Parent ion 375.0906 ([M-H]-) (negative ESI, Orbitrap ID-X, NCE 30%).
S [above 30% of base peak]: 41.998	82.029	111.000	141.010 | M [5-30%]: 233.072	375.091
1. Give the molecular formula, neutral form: C19H18ClFN2O3
2. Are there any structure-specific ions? 41.998 = cyanate
3. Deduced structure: COc1ccc(Cl)cc1C(=O)NCC1CC(=O)N(c2ccc(F)cc2)C1
